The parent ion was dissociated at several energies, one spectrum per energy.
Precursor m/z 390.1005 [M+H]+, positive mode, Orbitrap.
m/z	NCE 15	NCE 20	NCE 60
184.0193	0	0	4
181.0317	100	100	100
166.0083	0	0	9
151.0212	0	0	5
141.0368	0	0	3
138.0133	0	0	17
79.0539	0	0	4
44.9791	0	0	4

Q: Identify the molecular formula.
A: C19H19NO6S
Q: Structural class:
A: Benzene and substituted derivatives / Anilides
Q: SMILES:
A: COC(=O)c1ccc(C(=O)OC)c(NC(=O)c2ccc(SC)cc2OC)c1
